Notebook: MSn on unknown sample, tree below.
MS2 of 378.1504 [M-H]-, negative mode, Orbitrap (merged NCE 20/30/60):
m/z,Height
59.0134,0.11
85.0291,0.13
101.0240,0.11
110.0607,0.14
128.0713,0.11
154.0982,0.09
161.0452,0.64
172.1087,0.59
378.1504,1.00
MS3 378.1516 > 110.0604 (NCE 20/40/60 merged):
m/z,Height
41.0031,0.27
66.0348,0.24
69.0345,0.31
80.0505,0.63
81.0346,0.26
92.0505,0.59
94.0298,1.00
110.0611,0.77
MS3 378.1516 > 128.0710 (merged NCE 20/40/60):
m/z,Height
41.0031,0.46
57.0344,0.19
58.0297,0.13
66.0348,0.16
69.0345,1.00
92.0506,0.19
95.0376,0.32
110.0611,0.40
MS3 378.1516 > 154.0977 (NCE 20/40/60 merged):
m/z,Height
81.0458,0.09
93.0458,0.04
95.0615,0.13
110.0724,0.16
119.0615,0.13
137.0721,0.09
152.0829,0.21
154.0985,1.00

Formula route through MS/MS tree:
C14H24N3O9- -(C8H16N2O8)-> C6H8NO-
C14H24N3O9- -(C8H14N2O7)-> C6H10NO2-
C14H24N3O9- -(C7H12O8)-> C7H12N3O-
- Identify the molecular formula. C14H25N3O9
- Which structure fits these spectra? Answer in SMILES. CC1OC(OC2C(O)C(O)C(O)C(O)C2O)C(N)CC1N=C(N)C(=O)O
- Compound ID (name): Kasuminl
